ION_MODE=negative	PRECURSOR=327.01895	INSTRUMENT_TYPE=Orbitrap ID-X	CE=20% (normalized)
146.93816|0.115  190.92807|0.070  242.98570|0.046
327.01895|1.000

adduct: [M-H]-
neutral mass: 328.0260
formula: C11H12ClF3N2O2S
precursor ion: C11H11ClF3N2O2S-
smiles: O=C(c1s[nH]c(=O)c1Cl)N(CCC(F)(F)F)CC1CC1
